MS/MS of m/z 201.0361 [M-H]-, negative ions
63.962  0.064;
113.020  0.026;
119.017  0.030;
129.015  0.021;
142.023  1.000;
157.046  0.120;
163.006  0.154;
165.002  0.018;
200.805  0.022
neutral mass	202.0442
formula	C9H8F2O3
neutral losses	CO2 (carbon dioxide) to 157.046
smiles	C(OC)(C(=O)O)c1cc(F)cc(F)c1
instrument	Orbitrap ID-X
collision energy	merged NCE 15/20/60
